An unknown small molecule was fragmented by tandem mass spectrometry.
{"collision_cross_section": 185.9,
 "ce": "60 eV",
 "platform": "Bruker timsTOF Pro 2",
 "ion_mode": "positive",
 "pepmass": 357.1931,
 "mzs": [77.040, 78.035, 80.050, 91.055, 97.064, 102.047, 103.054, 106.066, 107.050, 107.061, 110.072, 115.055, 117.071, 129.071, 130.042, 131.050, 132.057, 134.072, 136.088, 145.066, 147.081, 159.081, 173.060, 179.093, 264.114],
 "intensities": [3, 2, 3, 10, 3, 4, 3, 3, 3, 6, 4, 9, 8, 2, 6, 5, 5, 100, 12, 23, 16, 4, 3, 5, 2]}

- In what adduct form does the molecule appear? [M+H]+
- Empirical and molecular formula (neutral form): C19H24N4O3
- SMILES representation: COCc1nc2n(n1)CC(NC(=O)C1CCc3ccc(OC)cc31)CC2
